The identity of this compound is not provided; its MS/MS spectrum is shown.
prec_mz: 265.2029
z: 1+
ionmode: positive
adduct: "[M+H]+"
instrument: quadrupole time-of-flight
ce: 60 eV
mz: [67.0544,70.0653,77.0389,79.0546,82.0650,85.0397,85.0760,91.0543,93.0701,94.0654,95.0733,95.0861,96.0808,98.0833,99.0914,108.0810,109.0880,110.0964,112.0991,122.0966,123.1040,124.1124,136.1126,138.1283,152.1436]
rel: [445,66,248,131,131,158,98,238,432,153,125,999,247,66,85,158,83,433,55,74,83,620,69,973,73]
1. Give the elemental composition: C14H24N4O
2. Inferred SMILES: Cc1nnc(CN2CCN(C)CC23CCCCC3)o1
